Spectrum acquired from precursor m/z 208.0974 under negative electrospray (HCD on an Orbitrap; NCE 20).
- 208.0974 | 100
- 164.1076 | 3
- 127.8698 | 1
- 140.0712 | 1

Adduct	[M-H]-
Formula	C11H15NO3
Fragments	164.1076 C10H14NO-
Smiles	O=C(O)C1C2CCC(C2)N1C(=O)C1CC1
